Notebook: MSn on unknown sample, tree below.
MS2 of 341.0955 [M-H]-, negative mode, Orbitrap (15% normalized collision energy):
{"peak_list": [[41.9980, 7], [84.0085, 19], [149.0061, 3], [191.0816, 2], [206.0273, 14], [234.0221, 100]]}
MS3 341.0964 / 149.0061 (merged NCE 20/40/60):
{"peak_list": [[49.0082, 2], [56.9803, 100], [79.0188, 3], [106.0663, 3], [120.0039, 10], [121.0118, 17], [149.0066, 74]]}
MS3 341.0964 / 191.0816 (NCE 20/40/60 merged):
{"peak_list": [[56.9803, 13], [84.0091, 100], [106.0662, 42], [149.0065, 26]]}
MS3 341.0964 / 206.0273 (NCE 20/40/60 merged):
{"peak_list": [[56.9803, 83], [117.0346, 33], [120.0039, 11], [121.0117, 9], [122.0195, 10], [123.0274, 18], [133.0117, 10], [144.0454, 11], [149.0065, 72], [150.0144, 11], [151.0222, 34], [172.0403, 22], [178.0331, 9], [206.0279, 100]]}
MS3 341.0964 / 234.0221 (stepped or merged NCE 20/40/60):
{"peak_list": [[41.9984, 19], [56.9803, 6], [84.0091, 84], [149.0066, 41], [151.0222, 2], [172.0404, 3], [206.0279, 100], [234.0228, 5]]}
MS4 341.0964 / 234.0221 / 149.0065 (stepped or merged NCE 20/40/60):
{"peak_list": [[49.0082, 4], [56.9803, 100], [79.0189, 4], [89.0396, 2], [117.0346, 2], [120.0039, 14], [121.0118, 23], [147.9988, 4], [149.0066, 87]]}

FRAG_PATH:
C18H17N2O3S-, minus C10H12N2O2 gives C8H5OS-
C18H17N2O3S-, minus C8H6OS gives C10H11N2O2-
C18H17N2O3S-, minus C8H9NO gives C10H8NO2S-
C18H17N2O3S-, minus C7H9N gives C11H8NO3S-, minus C3H3NO2 gives C8H5OS-
From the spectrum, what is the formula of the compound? C18H18N2O3S. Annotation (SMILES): Cc1ccccc1NC(=O)NCC(O)c1ccc(-c2ccco2)s1.
